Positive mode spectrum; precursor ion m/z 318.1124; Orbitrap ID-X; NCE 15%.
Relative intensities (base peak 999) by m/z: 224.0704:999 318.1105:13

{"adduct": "[M+H]+", "formula": "C20H15NO3", "smiles": "O=C1Nc2ccccc2C1(c1ccc(O)cc1)c1ccc(O)cc1", "name": "Oxyphenisatin"}
